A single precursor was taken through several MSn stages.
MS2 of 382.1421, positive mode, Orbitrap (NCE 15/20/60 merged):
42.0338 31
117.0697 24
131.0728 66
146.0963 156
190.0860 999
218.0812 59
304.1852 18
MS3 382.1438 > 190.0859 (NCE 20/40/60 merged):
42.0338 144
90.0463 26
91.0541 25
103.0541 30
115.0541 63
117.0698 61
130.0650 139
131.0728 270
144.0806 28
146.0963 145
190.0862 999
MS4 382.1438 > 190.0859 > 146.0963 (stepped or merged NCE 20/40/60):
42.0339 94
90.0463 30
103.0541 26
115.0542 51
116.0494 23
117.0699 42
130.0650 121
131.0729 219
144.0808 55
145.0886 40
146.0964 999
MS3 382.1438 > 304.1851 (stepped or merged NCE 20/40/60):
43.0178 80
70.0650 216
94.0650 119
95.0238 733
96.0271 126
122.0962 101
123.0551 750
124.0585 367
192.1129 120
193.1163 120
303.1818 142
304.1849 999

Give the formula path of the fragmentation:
C17H24N3O5S+ -(C6H12N2O3S)-> C11H12NO2+ -(CO2)-> C10H12N+
Adduct: [M+H]+
Formula: C17H23N3O5S
Smiles: COC(=O)N1CCc2ccccc2C1C(=O)N1CCN(S(C)(=O)=O)CC1
